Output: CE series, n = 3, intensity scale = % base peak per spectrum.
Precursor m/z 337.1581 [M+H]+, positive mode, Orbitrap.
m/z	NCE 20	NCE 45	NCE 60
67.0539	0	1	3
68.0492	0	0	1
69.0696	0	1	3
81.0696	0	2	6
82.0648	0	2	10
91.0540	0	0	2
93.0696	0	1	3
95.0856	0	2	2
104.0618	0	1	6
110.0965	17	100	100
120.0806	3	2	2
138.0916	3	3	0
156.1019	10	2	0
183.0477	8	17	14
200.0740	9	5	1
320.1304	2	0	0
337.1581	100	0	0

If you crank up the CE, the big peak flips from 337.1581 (C17H25N2O3S+) to 110.0965 (C7H12N+).
{"fragments": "183.0477 C9H11O2S+; 110.0965 C7H12N+; 82.0648 C5H8N+", "formula": "C17H24N2O3S", "smiles": "C1CC2(C(=O)NCCc3ccccc3S(C)(=O)=O)CCCC2N1"}
